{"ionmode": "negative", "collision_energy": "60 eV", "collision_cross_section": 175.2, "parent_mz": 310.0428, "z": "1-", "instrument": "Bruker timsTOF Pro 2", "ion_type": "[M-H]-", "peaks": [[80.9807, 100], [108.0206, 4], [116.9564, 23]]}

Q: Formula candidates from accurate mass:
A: C13H14ClN3O2S (+1.8 ppm), C7H9F3N7O2P (-2.1 ppm), C7H14Cl2F3N5O (-8.6 ppm); 70 CHNOPSFCl formulas within 10 ppm
Q: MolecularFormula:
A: C13H14ClN3O2S
Q: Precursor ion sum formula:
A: C13H13ClN3O2S-
Q: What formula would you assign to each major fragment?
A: 116.9564 C4H2ClS-, 108.0206 C4H2N3O-, 80.9807 C4HS-
Q: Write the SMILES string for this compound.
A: O=C(Nc1cnn(CC2CCCO2)c1)c1ccc(Cl)s1
Q: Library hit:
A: 5-chloro-N-{1-[(oxolan-2-yl)methyl]-1H-pyrazol-4-yl}thiophene-2-carboxamide
